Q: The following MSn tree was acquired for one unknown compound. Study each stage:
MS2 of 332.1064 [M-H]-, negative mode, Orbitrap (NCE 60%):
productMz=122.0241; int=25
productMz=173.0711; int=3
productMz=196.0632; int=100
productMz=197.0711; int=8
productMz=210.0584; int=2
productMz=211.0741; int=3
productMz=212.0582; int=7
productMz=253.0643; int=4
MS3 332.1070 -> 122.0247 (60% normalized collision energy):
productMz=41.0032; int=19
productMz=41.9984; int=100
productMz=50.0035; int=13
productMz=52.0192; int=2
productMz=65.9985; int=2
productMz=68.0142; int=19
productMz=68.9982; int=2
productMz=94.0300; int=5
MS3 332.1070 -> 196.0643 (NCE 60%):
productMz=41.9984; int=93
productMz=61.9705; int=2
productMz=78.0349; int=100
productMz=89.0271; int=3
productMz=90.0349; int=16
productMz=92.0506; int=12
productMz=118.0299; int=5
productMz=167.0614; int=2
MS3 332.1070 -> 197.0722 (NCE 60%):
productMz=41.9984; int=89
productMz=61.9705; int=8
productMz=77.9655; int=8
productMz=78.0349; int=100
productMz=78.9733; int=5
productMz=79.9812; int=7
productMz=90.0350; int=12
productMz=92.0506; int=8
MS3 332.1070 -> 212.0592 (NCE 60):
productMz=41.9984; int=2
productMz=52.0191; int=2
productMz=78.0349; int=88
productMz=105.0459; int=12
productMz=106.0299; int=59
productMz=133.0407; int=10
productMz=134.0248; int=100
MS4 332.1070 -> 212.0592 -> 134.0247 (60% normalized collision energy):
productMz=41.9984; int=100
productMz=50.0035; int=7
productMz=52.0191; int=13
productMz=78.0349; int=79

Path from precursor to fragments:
C16H18N3O3S- -(C4H10NO2S)-> C12H8N2O-
C16H18N3O3S- -(C4H9NO2S)-> C12H9N2O-
Provide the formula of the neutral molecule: C16H19N3O3S. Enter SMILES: CC(C)(C)NS(=O)(=O)c1ccc(NC(=O)c2ccncc2)cc1.
